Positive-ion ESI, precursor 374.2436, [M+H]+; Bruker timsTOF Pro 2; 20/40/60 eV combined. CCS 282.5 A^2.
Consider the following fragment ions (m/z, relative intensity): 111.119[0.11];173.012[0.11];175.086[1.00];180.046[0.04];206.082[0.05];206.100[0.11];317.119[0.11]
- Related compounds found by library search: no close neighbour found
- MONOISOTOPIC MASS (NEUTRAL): 373.2365
- Which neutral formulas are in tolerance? C19H33F2N3S (0.0 ppm), C21H31N3O3 (-0.6 ppm), C16H32ClN7O (+1.7 ppm), C11H32FN9O2S (-5.5 ppm), C19H30F3N3O (+6.0 ppm); 27 CHNOPSFCl formulas within 10 ppm
- State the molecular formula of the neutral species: C21H31N3O3
- What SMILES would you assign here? N(C(=O)NCC(=O)N1CCC(COc2ccccc2)CC1)C1CCCCC1
